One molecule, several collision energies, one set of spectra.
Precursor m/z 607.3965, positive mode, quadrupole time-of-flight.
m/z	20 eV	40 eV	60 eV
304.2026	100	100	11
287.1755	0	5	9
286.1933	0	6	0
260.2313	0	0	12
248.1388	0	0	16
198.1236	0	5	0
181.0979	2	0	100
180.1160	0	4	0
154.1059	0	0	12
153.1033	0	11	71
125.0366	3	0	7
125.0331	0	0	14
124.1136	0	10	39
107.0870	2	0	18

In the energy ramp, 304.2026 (C17H26N3O2+) starts as the base peak and 181.0979 (C9H13N2O2+) ends as it.
adduct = [2M+H]+
fragments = 304.2026 C17H26N3O2+; 248.1388 C13H18N3O2+; 181.0979 C9H13N2O2+; 153.1033 C8H13N2O+; 125.0331 C5H5N2O2+; 124.1136 C8H14N+; 107.0870 C8H11+
formula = C17H25N3O2
smiles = CC(C)Cn1[nH]c(CC(=O)NC2C3C4CCC(C4)C23)cc1=O
name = 2-[1-(2-methylpropyl)-5-oxo-2,5-dihydro-1H-pyrazol-3-yl]-N-{tricyclo[3.2.1.0,2,4]octan-3-yl}acetamide
